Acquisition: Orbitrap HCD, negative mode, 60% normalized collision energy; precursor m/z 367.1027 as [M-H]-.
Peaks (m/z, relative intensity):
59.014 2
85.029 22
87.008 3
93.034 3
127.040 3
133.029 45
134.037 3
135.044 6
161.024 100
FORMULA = C17H20O9
SMILES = COC(=O)C1(O)CC(O)C(O)C(OC(=O)C=Cc2ccc(O)c(O)c2)C1
